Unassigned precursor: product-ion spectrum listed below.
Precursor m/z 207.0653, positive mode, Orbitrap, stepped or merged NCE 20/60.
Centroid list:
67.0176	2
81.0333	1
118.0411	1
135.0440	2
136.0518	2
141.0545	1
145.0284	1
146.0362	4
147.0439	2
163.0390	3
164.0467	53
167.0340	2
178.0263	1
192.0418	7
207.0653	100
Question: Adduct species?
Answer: [M+H]+
Question: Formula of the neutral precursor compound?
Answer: C11H10O4
Question: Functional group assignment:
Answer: phenol; methoxy; benzene ring
Question: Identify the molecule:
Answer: Eugenin
Question: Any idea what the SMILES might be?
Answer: c1(=O)cc(C)oc2cc(OC)cc(O)c12
